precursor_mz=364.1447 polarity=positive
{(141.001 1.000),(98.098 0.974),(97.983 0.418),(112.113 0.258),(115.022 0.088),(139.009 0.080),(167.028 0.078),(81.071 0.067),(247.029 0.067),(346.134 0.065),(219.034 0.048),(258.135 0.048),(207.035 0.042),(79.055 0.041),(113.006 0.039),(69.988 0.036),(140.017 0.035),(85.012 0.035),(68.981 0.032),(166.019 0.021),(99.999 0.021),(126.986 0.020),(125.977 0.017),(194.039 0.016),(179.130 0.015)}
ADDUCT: [M+H]+
FORMULA: C16H21N5O3S
PRECURSOR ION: C16H22N5O3S+
FRAGMENTS: 141.001 C6H5O2S+, 112.113 C7H14N+, 98.098 C6H12N+
GROUPS: amide; methoxy; thiophene
SMILES: COc1csc(C(=O)Nc2ncn(CC(=O)N3CCCCCC3)n2)c1
INSTRUMENT: Bruker timsTOF Pro 2
COLLISION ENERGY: 60 eV
CCS: 193.4
